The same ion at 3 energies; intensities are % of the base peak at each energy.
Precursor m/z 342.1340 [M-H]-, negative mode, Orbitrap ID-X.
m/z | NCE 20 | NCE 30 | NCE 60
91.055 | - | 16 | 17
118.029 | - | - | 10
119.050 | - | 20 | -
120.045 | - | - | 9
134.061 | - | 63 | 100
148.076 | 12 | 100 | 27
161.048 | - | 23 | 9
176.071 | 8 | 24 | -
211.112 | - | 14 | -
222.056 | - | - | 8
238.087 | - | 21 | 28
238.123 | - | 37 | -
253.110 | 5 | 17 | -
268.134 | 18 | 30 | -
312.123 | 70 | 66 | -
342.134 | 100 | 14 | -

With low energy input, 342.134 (C19H20NO5-) is the prominent product ion; with high energy input, 134.061 (C8H8NO-) is.
1. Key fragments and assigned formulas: 312.123 C18H18NO4-; 268.134 C17H18NO2-; 253.110 C16H15NO2-; 238.123 C16H16NO-; 176.071 C10H10NO2-; 161.048 C9H7NO2-; 148.076 C9H10NO-; 134.061 C8H8NO-
2. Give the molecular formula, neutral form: C19H21NO5
3. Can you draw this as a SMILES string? COc1ccc(C(CO)N(C)C(=O)c2cc(C(=O)O)ccc2C)cc1
